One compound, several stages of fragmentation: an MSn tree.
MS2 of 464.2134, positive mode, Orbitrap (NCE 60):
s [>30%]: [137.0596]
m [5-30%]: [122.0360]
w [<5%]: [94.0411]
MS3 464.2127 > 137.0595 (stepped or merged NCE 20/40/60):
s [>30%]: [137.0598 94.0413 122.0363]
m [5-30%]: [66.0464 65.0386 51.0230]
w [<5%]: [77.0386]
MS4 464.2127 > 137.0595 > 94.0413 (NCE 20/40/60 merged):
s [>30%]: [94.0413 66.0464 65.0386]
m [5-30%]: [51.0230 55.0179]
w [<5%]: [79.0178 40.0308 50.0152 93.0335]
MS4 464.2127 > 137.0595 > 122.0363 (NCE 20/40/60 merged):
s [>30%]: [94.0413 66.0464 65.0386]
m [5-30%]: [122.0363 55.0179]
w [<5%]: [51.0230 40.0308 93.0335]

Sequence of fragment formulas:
C20H34NO11+ -(C12H25NO9)-> C8H9O2+ -(C2H3O)-> C6H6O+
C20H34NO11+ -(C12H25NO9)-> C8H9O2+ -(CH3)-> C7H6O2+
Anyone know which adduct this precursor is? [M+NH4]+
What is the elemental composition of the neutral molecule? C20H30O11
Q: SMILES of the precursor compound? CCC(C)(O)C(O)C(=O)OCc1ccc(OC2OC(CO)C(O)C(O)C2O)c(OC)c1
